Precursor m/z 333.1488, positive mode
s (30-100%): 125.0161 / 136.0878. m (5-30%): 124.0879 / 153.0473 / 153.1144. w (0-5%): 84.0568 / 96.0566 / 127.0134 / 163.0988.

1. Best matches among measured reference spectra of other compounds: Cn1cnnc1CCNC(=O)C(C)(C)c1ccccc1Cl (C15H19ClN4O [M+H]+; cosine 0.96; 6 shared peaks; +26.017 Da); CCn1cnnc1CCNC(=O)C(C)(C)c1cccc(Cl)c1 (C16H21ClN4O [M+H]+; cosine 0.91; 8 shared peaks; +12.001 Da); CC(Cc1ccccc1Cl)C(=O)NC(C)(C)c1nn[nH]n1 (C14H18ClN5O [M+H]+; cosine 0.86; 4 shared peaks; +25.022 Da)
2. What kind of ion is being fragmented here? [M+H]+
3. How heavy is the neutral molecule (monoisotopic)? 332.1404
4. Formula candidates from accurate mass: C17H21ClN4O (+3.4 ppm), C12H21FN6O2S (-4.7 ppm), C13H25N4O2PS (-6.2 ppm), C14H21FN2O6 (+9.5 ppm); 56 CHNOPSFCl formulas within 10 ppm
5. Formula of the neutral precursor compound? C17H21ClN4O
6. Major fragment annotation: 153.1144 C7H13N4+, 153.0473 C9H10Cl+, 136.0878 C7H10N3+, 125.0161 C7H6Cl+, 124.0879 C6H10N3+
7. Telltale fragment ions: 125.0161 = chlorobenzyl
8. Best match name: 2-(2-chlorophenyl)-N-[2-(4-cyclopropyl-4H-1,2,4-triazol-3-yl)ethyl]-2-methylpropanamide
9. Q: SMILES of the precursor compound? CC(C)(C(=O)NCCc1nncn1C1CC1)c1ccccc1Cl
10. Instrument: Bruker timsTOF Pro 2
11. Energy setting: 40 eV
12. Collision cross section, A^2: 176.1
